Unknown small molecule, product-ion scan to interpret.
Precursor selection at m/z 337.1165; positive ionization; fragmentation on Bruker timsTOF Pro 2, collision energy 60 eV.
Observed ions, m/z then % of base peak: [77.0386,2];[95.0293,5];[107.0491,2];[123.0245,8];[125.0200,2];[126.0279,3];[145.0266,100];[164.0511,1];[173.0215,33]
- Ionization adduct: [M+H]+
- What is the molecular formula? C17H15F3N2O2
- Structure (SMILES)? CNC(=O)Cc1ccc(NC(=O)c2ccc(C(F)(F)F)cc2)cc1
